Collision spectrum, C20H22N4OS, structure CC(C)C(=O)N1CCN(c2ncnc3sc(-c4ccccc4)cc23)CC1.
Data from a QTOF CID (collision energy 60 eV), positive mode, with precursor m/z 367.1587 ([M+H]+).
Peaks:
(115.056 8%) | (140.051 10%) | (140.108 43%) "C8H14NO+" | (167.074 10%) | (186.038 26%) | (194.085 9%) | (199.045 20%) | (200.045 35%) | (210.038 9%) | (211.034 39%) "C12H7N2S+" | (213.049 23%) "C12H9N2S+" | (226.056 21%) | (227.065 100%) | (228.062 37%) "C12H10N3S+" | (240.060 26%) "C13H10N3S+" | (254.076 98%) "C14H12N3S+"
Ion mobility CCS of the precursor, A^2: 195.6
